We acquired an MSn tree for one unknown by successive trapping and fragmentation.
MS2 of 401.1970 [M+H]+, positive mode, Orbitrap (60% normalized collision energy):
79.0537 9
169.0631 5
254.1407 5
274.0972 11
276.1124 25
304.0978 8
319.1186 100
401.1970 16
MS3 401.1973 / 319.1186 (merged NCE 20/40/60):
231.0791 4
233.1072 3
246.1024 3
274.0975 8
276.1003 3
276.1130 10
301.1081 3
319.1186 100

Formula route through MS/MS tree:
C24H25N4O2+, minus C6H10 gives C18H15N4O2+
Formula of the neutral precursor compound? C24H24N4O2. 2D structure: N(C(=O)c1ccc2ncc3c(=O)n(-c4ccc(C)cc4)[nH]c3c2c1)C1CCCCC1.
